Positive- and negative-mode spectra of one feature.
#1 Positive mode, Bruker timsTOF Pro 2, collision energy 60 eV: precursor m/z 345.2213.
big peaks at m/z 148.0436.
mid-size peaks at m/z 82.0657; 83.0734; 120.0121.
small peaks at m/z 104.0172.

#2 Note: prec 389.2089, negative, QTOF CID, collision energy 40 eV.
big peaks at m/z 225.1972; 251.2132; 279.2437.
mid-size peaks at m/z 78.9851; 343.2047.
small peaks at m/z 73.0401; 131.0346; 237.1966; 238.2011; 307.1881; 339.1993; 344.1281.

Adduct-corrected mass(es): 344.2140 from 345.2213 as [M+H]+, 344.2107 from 389.2089 as [M+HCOO]-.
1. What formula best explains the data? C17H32N2O3S
2. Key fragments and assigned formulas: from the [M+HCOO]- precursor, 343.2047 C17H31N2O3S-, 279.2437 C17H31N2O-, 251.2132 C15H27N2O-, 225.1972 C13H25N2O-, 78.9851 CH3O2S-
3. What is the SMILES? CC(C)(C)C1CCCC(NC(=O)CN2CCS(=O)(=O)CC2)CC1
